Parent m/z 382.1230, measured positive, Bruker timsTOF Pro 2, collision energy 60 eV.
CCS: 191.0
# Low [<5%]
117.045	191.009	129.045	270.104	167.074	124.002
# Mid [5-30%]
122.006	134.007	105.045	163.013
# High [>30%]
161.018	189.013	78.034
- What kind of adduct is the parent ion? [M+H]+
- exact_mass_neutral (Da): 381.1147
- What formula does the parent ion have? C20H20N3O3S+
- Proposed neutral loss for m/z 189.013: C11H15NO2
- From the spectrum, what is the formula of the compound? C20H19N3O3S
- rdbe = 13
- Proposed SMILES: CCC(C(=O)OC)N(C(=O)c1csc(-c2ccccn2)n1)c1ccccc1
